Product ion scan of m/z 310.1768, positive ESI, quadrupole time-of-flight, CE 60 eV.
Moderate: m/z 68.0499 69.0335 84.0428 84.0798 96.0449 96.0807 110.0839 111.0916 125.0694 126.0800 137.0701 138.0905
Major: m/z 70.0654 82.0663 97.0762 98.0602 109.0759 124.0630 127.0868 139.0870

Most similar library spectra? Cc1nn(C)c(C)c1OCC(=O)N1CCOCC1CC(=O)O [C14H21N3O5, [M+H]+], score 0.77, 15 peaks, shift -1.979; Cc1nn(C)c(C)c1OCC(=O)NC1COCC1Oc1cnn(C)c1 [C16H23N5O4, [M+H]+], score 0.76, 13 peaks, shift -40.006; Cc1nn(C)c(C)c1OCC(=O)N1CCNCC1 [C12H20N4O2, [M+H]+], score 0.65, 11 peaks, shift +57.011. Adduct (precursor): [M+H]+. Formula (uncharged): C15H23N3O4. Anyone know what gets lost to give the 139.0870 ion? C8H13NO3. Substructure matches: carboxylic acid; amide; pyrazole. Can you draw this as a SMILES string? Cc1nn(C)c(C)c1OCC(=O)N(CC(C)C(=O)O)C1CC1.
